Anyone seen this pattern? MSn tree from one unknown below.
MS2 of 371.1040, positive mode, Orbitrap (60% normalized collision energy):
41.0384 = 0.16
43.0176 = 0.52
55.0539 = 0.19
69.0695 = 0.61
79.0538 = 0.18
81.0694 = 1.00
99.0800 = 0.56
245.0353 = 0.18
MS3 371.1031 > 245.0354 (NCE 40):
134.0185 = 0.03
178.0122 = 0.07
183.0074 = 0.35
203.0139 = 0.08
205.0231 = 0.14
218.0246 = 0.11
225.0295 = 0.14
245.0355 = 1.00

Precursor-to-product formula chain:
C17H18F3N2O2S+ -(C7H10O2)-> C10H8F3N2S+
{"adduct": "[M+H]+", "formula": "C17H17F3N2O2S", "smiles": "CC1(C(=O)Nc2nc(-c3cccc(C(F)(F)F)c3)cs2)CCOCC1"}
